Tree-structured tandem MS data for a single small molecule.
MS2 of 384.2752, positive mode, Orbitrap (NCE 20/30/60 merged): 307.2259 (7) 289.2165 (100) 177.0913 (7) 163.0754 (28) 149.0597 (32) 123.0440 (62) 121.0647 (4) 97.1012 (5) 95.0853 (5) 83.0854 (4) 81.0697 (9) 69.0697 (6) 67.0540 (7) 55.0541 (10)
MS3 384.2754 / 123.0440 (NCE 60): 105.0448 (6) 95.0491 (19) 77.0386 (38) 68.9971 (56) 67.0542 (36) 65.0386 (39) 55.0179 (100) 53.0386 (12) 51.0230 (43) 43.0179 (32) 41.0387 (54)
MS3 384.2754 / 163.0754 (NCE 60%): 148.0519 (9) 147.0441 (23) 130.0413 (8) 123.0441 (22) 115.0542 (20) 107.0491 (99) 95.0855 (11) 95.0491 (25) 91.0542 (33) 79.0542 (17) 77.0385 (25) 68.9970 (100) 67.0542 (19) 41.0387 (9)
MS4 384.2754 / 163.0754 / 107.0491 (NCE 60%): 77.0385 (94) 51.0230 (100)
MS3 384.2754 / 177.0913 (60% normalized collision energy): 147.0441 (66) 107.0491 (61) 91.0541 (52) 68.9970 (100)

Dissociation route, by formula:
C21H38NO5+, minus C14H31NO3 gives C7H7O2+
C21H38NO5+, minus C11H27NO3 gives C10H11O2+, minus C3H4O gives C7H7O+
C21H38NO5+, minus C10H25NO3 gives C11H13O2+
adduct	[M+NH4]+
formula	C21H34O5
smiles	c1(O)cc(O)cc(CC(CCCCCCCCCC(C)O)OC(C)=O)c1
